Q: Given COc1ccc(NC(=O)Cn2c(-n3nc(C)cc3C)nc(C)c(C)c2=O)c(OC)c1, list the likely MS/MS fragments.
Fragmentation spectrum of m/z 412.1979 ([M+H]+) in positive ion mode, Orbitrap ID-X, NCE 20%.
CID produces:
strong (>30%): 259.1189 [C13H15N4O2+] 412.1977 [C21H26N5O4+]
medium (5-30%): 219.1240 [C11H15N4O+] 231.1241 [C12H15N4O+]
weak (<5%): 194.0811 [C10H12NO3+]
